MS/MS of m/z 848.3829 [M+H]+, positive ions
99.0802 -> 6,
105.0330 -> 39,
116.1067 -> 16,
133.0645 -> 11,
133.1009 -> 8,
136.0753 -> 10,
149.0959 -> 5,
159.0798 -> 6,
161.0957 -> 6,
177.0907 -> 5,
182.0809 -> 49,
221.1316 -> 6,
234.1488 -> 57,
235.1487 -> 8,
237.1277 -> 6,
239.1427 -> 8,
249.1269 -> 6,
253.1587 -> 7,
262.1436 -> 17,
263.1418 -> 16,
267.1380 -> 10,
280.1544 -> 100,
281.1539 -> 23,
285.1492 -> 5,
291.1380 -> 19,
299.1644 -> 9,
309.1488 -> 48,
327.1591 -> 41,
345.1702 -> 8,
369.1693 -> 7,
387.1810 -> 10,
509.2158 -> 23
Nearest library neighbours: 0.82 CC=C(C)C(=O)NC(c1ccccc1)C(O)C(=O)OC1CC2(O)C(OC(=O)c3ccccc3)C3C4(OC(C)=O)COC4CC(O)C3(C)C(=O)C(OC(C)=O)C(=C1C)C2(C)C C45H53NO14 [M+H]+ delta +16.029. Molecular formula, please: C46H57NO14. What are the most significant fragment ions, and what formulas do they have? 509.2158 C29H33O8+; 280.1544 C15H22NO4+; 262.1436 C15H20NO3+; 234.1488 C14H20NO2+; 105.0330 C7H5O+. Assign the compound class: Lipids and lipid-like molecules / Prenol lipids. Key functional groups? ester; amide; ketone; alcohol; benzene ring. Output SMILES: CCCCCC(=O)NC(c1ccccc1)C(O)C(=O)OC1CC2(O)C(OC(=O)c3ccccc3)C3C4(OC(C)=O)COC4CC(O)C3(C)C(=O)C(OC(C)=O)C(=C1C)C2(C)C. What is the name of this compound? Taxol C. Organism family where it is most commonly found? Taxaceae. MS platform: Orbitrap ID-X. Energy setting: NCE 20%.
